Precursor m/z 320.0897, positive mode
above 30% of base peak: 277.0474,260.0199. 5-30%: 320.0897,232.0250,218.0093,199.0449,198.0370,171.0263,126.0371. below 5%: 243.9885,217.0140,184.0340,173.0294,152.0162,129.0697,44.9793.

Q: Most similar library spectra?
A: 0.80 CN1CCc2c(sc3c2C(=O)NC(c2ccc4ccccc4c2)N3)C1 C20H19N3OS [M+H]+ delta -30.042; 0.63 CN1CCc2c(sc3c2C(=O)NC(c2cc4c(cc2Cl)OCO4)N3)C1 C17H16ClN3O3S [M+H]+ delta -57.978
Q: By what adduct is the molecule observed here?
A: [M+H]+
Q: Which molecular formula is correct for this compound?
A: C15H17N3OS2
Q: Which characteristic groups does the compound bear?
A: lactam; tertiary amine; thiophene
Q: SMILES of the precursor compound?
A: N1c2sc3c(c2C(=O)NC1c1sccc1C)CCN(C)C3
Q: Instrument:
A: Orbitrap ID-X, MSn scans merged into one pseudo-MS2
Q: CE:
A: stepped or merged NCE 15/20/40/60
